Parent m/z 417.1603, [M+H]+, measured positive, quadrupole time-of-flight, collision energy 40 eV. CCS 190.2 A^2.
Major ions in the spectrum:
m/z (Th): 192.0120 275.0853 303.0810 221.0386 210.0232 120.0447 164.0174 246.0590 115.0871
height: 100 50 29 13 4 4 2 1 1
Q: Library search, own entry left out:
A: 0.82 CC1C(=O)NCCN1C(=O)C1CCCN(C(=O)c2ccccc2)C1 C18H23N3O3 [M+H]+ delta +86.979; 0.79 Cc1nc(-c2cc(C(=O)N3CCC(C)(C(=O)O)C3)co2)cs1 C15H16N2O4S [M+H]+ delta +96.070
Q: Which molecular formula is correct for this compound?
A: C20H24N4O4S
Q: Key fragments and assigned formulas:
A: 303.0810 C15H15N2O3S+; 275.0853 C14H15N2O2S+; 192.0120 C9H6NO2S+; 120.0447 C7H6NO+
Q: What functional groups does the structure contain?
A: amide; piperidine; pyrrolidine; furan; thiazole
Q: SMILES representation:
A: Cc1ccc(-c2nc(C(=O)N3CCC(C(=O)N4CCCC4C(N)=O)CC3)cs2)o1
